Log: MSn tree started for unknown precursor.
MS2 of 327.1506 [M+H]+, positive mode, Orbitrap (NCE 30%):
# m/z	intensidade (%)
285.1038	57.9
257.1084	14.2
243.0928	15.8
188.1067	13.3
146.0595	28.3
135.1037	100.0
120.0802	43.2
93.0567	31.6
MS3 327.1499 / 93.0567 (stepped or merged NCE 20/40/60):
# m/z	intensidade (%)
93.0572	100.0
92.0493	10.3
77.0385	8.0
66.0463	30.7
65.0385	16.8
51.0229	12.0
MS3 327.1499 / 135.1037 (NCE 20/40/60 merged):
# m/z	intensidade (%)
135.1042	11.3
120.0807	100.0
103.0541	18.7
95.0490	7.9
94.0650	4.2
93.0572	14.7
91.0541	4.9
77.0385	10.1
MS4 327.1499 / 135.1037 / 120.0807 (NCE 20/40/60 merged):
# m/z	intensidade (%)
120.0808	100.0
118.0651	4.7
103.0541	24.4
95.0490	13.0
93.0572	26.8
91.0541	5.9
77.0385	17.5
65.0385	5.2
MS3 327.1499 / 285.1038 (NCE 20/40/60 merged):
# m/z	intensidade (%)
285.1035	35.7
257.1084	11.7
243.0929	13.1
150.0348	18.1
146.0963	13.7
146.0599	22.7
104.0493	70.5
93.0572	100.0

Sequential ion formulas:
C19H20FN2O2+, minus C13H13FNO2 gives C6H7N+
C19H20FN2O2+, minus C10H7FNO2 gives C9H13N+, minus CH3 gives C8H10N+
C19H20FN2O2+, minus C3H6 gives C16H14FN2O2+
{"formula": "C19H19FN2O2", "smiles": "CC(C)c1ccc(NC2CC(=O)N(c3ccc(F)cc3)C2=O)cc1"}
